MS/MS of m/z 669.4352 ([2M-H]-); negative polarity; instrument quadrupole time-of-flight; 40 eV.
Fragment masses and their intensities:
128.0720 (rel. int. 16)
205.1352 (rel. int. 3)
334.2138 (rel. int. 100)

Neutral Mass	335.2209
Formula	C18H29N3O3
Precursor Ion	C36H57N6O6-
Smiles	C(CC(=O)N1CCCCC1C(=O)O)c1c(C)nn(CC(C)C)c1C
Name	1-{3-[3,5-dimethyl-1-(2-methylpropyl)-1H-pyrazol-4-yl]propanoyl}piperidine-2-carboxylic acid
